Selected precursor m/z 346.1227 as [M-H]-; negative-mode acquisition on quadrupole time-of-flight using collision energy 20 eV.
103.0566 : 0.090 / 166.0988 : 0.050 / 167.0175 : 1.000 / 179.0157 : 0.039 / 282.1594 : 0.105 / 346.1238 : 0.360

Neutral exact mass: 347.1304. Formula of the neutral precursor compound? C17H21N3O3S. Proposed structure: c1ccc2c(c1)C(CNC(=O)c1cn(C)nc1C(C)C)CS2(=O)=O.
